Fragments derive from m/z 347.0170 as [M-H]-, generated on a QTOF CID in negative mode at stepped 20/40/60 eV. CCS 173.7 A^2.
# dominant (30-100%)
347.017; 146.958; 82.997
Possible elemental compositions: C8H14Cl2N4O7 (+0.9 ppm), C15H12N2O4S2 (+1.2 ppm), C18H9ClN4S (+1.8 ppm), C14H11ClF2O6 (+8.8 ppm), C12H8N6O5S (-9.8 ppm); 139 CHNOPSFCl formulas within 10 ppm
Provide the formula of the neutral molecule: C15H12N2O4S2
Substructures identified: amide, aniline nitrogen, sulfonamide, benzene ring, furan, thiophene
Putative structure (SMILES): O=C(Nc1ccccc1NS(=O)(=O)c1cccs1)c1ccoc1
